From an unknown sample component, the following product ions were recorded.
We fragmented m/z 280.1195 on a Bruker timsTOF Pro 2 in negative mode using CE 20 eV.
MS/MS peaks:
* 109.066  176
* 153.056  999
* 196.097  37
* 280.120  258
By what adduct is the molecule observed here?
[M-H]-
State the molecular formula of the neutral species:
C14H19NO5
Canonical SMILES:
CC(C)c1occc1C(=O)N1CCOC(CC(=O)O)C1
